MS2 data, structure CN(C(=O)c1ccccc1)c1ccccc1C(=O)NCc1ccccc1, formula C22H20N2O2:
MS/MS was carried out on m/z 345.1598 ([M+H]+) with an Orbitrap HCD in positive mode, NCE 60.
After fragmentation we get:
# m/z;rel. int. [%]
105.0330;100.0
95.0487;11.0
238.0864;6.4
91.0538;2.2
77.0382;2.1
